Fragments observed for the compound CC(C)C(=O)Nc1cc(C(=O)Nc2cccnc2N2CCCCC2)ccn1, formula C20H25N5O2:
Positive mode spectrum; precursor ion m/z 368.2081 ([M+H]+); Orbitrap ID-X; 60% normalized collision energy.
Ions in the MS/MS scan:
- abundant (30-100%): 191.0811, 176.1180, 172.0866, 148.0865, 121.0392, 95.0600, 71.0488, 43.0541
